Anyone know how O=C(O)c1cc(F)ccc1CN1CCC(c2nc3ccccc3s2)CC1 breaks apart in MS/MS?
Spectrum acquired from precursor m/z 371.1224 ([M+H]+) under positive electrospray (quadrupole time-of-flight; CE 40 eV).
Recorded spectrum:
82.066 [35]; 95.073 [27]; 97.045 [65]; 136.022 [51]; 137.040 [23]; 151.019 [26]; 153.035 [999]; 164.051 [120]; 176.053 [35]; 202.069 [191]; 217.080 [35]; 218.094 [41]; 219.096 [131]; 234.093 [57]; 247.100 [48]; 353.112 [41]; 369.107 [24]; 371.123 [71]
Collision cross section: 181.8
